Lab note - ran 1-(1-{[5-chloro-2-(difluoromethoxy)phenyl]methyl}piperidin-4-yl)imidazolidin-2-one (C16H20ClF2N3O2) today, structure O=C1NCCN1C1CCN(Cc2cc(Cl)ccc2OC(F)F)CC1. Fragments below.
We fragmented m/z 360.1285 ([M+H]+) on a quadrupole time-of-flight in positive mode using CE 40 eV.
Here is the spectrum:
large, above 30% of base peak: 191.0078 [C8H6ClF2O+], 274.0813 [C13H15ClF2NO+], 143.0066
medium, 5-30%: 125.0162, 125.0717, 153.1033
small, below 5%: 360.1289 [C16H21ClF2N3O2+], 141.0112
CCS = 177.6
